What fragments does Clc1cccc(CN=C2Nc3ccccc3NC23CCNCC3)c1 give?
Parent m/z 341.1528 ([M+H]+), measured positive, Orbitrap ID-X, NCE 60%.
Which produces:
5–30 %	160.087,161.107,183.092
> 30 %	125.015,133.076,144.081,145.076,171.092
